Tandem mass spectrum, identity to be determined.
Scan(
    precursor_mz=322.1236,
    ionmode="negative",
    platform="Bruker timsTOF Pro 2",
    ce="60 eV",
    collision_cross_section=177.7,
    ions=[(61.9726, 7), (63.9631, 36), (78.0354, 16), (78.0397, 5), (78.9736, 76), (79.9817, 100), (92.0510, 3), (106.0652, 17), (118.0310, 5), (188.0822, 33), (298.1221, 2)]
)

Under [M-H]-, neutral M equals 322.1236 + 1.0073 = 323.1309 Da.
For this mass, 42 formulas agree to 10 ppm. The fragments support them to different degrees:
C15H21N3O3S +1.6 ppm, 100%
C12H22FN3O4S -1.9 ppm, 89%
C9H22N7O2PS +4.8 ppm, 100%
C10H21F4N3O2S +5.6 ppm, 88%
Fragment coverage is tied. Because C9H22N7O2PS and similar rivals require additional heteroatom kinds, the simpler C15H21N3O3S is chosen (+1.6 ppm; RDBE 7).
Observed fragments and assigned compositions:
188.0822 C10H10N3O-, loss of C5H10O2S
106.0652 C7H8N-, loss of C8H12N2O3S
79.9817 H2NO2S-, loss of C15H18N2O
78.9736 HNO2S-, loss of C15H19N2O
78.0354 C5H4N-, loss of C10H16N2O3S
63.9631 O2S-, loss of C15H20N3O
61.9726 NOS-, loss of C15H20N2O2
Rough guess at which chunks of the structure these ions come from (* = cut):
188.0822 *NC1CC(=O)N(C)C1c1cccnc1
79.9817 *NS(*)(=O)=O
78.9736 *NS(*)(=O)=O
78.0354 *c1cccnc1
Pretty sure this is CN1C(=O)CC(NS(=O)(=O)CCC2CC2)C1c1cccnc1 - formula checks out as C15H21N3O3S.
